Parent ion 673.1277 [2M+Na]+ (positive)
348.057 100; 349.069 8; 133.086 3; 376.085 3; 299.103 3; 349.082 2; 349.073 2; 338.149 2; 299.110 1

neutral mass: 325.0697
formula: C14H13F2N3O2S
precursor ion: C28H26F4N6NaO4S2+
instrument: Bruker timsTOF Pro 2
collision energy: 20 eV
ccs: 249.4
